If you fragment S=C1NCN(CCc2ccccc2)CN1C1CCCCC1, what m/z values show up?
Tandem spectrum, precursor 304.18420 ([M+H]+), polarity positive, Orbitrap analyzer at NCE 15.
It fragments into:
134.09590 100.0 <C9H12N+>, 171.09462 54.1 <C8H15N2S+>, 112.11156 13.2 <C7H14N+>,
304.18289 9.8 <C17H26N3S+>, 105.06944 3.9 <C8H9+>
